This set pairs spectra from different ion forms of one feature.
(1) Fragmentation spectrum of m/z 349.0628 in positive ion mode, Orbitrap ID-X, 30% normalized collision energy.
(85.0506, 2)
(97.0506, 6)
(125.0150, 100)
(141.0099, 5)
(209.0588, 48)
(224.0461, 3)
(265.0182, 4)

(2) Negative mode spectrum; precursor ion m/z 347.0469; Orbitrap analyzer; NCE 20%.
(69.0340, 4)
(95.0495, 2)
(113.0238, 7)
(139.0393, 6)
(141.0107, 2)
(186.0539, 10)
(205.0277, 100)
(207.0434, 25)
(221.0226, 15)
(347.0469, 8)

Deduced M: 348.0555 from 349.0628 as [M+H]+; 348.0542 from 347.0469 as [M-H]-.
Formula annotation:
C16H14Cl2N4O
Fragment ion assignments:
from the [M-H]- precursor, 221.0226 C9H6ClN4O-, 207.0434 C9H8ClN4-, 205.0277 C9H6ClN4-, 186.0539 C9H6N4O-
Which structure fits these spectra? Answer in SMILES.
c1ccc(COc2ccc(Cl)cc2CNc2ncn[nH]2)c(Cl)c1
Can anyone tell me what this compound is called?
N-{5-chloro-2-[(2-chlorobenzyl)oxy]benzyl}-1H-1,2,4-triazol-3-amine
